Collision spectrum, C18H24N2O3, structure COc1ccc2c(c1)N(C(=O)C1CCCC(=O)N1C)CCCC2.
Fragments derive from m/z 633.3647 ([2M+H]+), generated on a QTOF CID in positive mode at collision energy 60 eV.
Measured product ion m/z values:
84.081 38 C5H10N+
112.076 999 C6H10NO+
135.081 50 C9H11O+
178.123 108 C11H16NO+
317.187 103 C18H25N2O3+
Ion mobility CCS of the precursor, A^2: 267.0
